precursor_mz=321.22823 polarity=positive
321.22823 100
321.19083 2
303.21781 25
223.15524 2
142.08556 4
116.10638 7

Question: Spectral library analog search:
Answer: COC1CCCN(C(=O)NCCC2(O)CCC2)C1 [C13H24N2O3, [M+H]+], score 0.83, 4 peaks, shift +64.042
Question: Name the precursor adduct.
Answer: [M+H]+
Question: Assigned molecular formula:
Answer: C17H28N4O2
Question: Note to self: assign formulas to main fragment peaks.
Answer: 303.21781 C17H27N4O+, 116.10638 C6H14NO+
Question: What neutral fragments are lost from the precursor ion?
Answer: H2O (water) to 303.21781
Question: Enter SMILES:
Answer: CN(CC1(O)CCCC1)c1cc(N2CCCC(CO)C2)ncn1
Question: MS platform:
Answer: Orbitrap ID-X
Question: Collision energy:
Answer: 20% (normalized)
